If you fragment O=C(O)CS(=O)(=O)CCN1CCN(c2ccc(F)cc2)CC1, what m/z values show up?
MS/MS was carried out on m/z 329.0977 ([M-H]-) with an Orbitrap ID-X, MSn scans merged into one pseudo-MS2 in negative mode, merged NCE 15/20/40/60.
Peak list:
78.9858: 999
105.0015: 838
179.0983: 517
63.9623: 470
285.1071: 363
56.0504: 22
